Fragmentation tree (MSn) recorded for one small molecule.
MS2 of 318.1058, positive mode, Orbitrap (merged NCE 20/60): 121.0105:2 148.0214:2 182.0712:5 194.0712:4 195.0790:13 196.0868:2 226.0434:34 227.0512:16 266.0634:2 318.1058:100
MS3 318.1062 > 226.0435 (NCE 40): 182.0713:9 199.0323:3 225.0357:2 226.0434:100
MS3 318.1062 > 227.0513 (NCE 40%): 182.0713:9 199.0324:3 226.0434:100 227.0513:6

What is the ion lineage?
C19H16N3S+ -(C7H8)-> C12H8N3S+
C19H16N3S+ -(C7H7)-> C12H9N3S+
Adduct: [M+H]+
Formula: C19H15N3S
Smiles: S(c1ccc(C)cc1)c1c(-c2ccccc2)nc2ncccn12
